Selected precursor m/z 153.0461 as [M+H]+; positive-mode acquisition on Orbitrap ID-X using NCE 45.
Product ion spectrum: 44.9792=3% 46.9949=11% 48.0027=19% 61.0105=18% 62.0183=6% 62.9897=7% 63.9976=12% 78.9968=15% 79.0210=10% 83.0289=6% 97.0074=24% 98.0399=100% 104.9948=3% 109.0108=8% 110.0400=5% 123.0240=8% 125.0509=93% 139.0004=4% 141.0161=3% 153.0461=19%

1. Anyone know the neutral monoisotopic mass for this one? 152.0386
2. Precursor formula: C7H6FN2O+
3. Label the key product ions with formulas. 125.0509 C6H6FN2+
4. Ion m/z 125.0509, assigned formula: C6H6FN2+
5. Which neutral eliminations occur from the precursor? CO (carbon monoxide) to 125.0509
6. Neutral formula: C7H5FN2O
7. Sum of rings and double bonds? 6
8. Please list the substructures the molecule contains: benzene ring, pyrazole, aryl fluoride
9. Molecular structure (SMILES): O=c1[nH][nH]c2cc(F)ccc12
10. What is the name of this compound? 6-Fluoro-1H-indazol-3(2H)-one
